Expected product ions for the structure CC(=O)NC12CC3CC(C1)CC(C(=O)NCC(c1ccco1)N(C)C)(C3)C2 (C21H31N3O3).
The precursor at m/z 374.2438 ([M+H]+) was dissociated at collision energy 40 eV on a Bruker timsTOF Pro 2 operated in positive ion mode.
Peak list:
190.1584 <100>; 191.1632 <82>; 328.2002 <77>; 217.0944 <11>
